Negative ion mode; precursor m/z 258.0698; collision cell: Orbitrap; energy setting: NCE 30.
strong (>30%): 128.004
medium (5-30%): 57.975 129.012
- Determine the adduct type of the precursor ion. [M-H]-
- Monoisotopic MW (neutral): 259.0779
- Which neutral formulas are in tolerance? C10H11F2N3O3 (+0.9 ppm), C11H15FNO3P (-1.1 ppm), C8H13F4N3S (+1.7 ppm), C12H15ClFNO2 (-1.8 ppm), C13H13N3OS (-3.3 ppm); 11 CHNOPSFCl formulas within 5 ppm
- What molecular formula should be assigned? C13H13N3OS
- Class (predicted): Amino acids, peptides, and analogues
- Elucidated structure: CN1C(=O)C(Cc2c[nH]c3ccccc23)NC1=S
- Compound: Necrostatin-1
